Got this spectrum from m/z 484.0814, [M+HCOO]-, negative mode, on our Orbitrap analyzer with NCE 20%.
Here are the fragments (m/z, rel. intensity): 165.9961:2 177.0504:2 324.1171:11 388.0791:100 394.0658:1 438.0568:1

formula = C19H19F2N3O3S2
smiles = Cc1nn(CCNC(=O)c2ccccc2S(=O)(=O)C(F)F)c(C)c1-c1ccsc1
